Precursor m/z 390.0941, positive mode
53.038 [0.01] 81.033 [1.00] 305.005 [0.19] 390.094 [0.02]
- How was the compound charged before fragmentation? [M+H]+
- Formulas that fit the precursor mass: C18H19N3O3S2 (+0.1 ppm), C16H19ClF2N3O2P (-0.8 ppm), C17H15N3O8 (+2.3 ppm); 81 CHNOPSFCl formulas within 5 ppm
- Suggest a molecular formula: C18H19N3O3S2
- Groups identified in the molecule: amide; thioether; furan; thiophene; pyrimidine
- Structure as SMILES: O=C(CSc1nc2ccsc2c(=O)n1Cc1ccco1)NC1CCCC1
- Which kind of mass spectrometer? Orbitrap ID-X
- CE: NCE 20
